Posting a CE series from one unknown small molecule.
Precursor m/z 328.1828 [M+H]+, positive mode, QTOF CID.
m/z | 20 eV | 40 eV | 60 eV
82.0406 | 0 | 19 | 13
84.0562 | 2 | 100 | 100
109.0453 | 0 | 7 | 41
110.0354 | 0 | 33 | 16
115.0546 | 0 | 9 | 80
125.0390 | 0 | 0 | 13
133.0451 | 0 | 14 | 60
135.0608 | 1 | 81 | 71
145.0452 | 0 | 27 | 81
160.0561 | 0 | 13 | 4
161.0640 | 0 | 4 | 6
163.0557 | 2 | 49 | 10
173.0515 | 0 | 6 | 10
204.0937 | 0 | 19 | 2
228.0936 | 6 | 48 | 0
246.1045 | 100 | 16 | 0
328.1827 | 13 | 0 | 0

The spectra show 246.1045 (C13H13FN3O+) as the strongest signal at low energy, with 84.0562 (C3H6N3+) taking its place at high energy.
fragments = 246.1045 C13H13FN3O+, 228.0936 C13H11FN3+, 204.0937 C11H11FN3+, 163.0557 C10H8FO+, 160.0561 C10H7FN+, 145.0452 C10H6F+, 135.0608 C9H8F+, 133.0451 C9H6F+
formula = C19H22FN3O
smiles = c1cc(NC(=O)C2CC2c2cccc(F)c2)n(C2CCCCC2)n1
name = N-(1-cyclohexyl-1H-pyrazol-5-yl)-2-(3-fluorophenyl)cyclopropane-1-carboxamide
